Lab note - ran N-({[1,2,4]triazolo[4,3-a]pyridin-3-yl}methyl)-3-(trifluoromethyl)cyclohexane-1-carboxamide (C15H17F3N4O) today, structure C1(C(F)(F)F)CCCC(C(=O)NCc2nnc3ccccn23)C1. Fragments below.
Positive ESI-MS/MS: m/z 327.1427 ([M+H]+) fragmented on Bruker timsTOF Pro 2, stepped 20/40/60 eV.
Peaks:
Abundant (>30%): 120.0561,327.1434
Less abundant (5-30%): 78.0339,93.0451,111.0608,131.0673,132.0561,149.0829,151.0733
Low abundance (<5%): 91.0548,95.0607,109.0450
